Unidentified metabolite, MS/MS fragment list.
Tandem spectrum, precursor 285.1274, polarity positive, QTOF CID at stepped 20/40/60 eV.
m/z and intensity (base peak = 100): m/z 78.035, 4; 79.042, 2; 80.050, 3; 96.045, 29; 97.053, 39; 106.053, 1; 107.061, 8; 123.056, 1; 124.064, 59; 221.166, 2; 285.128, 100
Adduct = [M+H]+
Formula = C13H20N2O3S
Smiles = Cc1cc(NS(=O)(=O)CCC2CCCC2)c[nH]c1=O
